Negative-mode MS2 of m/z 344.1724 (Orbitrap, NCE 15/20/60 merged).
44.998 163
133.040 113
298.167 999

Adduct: [M+HCOO]-
Candidate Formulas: C16H29NS2 (+0.2 ppm), C16H21N5O (-1.4 ppm), C8H23ClFN9 (-2.3 ppm), C11H21F4N5 (+3.0 ppm); 8 CHNOPSFCl formulas within 5 ppm
Formula: C16H21N5O
Neutral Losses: CH2O2 (formic acid from the adduct) to 298.167
Rdbe: 9
Smiles: Cc1cc(NC(=O)N2CCC(Cc3cnn(C)c3)C2)ccn1
